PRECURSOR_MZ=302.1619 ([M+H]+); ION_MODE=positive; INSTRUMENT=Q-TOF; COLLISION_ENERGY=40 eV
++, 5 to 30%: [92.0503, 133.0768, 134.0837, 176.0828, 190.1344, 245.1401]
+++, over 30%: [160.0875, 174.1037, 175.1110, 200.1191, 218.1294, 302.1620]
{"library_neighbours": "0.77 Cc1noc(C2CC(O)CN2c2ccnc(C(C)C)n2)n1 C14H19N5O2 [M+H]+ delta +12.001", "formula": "C15H19N5O2", "fragments": "218.1294 C12H16N3O+, 200.1191 C12H14N3+, 190.1344 C11H16N3+, 176.0828 C9H10N3O+, 174.1037 C10H12N3+, 160.0875 C9H10N3+, 134.0837 C8H10N2+, 133.0768 C8H9N2+", "groups": "alcohol, pyrrolidine, pyrimidine", "smiles": "Cc1cc(N2CC(O)CC2c2nc(C)no2)nc(C2CC2)n1"}
